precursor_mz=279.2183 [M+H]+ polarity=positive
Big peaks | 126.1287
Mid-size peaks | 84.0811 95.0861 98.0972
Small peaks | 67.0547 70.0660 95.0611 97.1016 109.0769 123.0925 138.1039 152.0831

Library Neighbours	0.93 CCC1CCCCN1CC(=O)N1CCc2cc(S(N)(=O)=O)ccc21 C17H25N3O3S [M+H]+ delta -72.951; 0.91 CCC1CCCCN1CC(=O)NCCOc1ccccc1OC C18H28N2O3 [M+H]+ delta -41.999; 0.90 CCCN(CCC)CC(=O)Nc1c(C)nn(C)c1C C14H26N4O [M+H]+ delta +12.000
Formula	C15H26N4O
Precursor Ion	C15H27N4O+
Smiles	N1(CC(=O)Nc2c(C)nn(C)c2C)CCCCC1CC
Instrument	Bruker timsTOF Pro 2
Collision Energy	40 eV
Ccs	168.2
